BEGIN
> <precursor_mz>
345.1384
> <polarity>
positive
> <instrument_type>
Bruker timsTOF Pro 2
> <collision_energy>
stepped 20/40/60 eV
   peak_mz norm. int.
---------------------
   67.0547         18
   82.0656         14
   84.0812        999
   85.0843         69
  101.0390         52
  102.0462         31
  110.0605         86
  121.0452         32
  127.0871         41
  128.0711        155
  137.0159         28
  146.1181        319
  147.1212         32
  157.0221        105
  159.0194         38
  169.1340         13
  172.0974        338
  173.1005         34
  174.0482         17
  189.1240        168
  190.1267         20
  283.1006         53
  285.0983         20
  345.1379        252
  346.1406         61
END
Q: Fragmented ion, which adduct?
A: [M+H]+
Q: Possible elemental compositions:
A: C16H22ClFN2O3 (+2.4 ppm), C22H17FN2O (-4.0 ppm), C10H25N4O5PS (+8.1 ppm), C12H18F2N8S (-9.3 ppm); 72 CHNOPSFCl formulas within 10 ppm
Q: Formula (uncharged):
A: C16H22ClFN2O3
Q: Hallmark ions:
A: 84.0812 = tetrahydropyridinium (piperidine type)
Q: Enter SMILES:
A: CC(NC(=O)N1CCCC(OCCO)C1)c1c(F)cccc1Cl
